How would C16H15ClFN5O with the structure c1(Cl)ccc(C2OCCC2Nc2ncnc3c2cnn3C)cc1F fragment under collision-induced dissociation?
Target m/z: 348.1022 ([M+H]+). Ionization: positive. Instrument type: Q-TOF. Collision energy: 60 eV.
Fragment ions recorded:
Abundant, > 30 %: [143.0067 [C7H5ClF+]; 133.0496]
Less abundant, 5–30 %: [146.0532 [C10H7F+]; 134.0543 [C9H7F+]; 107.0298 [C7H4F+]; 156.9857 [C7H3ClFO+]; 128.9909 [C6H3ClF+]; 150.0778 [C6H8N5+]; 148.0595; 294.1158 [C16H13FN5+]; 174.0796]
Low abundance, ≤ 5 %: [108.0381 [C7H5F+]; 314.0602 [C15H10ClFN5+]; 145.0450 [C10H6F+]; 280.0986 [C15H11FN5+]; 125.0391; 186.0787; 161.0646 [C10H8FN+]; 116.9907; 108.0563]
Ion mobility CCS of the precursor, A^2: 179.6
